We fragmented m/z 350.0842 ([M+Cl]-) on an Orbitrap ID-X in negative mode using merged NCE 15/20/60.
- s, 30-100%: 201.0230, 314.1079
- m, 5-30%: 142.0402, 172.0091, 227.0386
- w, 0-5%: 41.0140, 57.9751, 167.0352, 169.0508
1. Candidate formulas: C15H17N5OS (-1.8 ppm), C9H20Cl2FN7 (+2.1 ppm), C10H17F4N5S (+2.3 ppm), C14H21NO5S (+2.4 ppm), C7H16ClF2N9O (+4.3 ppm); 18 CHNOPSFCl formulas within 5 ppm
2. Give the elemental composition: C15H17N5OS
3. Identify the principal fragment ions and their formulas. 169.0508 C9H5N4-
4. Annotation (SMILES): c1ccc2c(c1)[nH]c1nc(SCCN3CCOCC3)nnc12
